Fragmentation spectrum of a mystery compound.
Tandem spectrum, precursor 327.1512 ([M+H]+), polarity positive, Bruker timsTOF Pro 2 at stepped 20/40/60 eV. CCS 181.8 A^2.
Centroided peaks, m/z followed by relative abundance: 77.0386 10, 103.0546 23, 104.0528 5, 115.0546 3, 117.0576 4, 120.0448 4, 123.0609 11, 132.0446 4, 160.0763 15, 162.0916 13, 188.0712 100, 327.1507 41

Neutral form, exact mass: 326.1431. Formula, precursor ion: C19H20FN2O2+. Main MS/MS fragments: 188.0712 C11H10NO2+, 162.0916 C10H12NO+, 123.0609 C8H8F+, 103.0546 C8H7+, 77.0386 C6H5+. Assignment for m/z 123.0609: C8H8F+. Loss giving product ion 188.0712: C8H10FN. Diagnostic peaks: 77.0386 = phenyl. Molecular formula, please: C19H19FN2O2. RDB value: 11. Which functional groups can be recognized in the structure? amide; lactam; benzene ring; aryl fluoride. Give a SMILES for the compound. O=C(NCCc1cccc(F)c1)c1ccc(N2CCCC2=O)cc1.
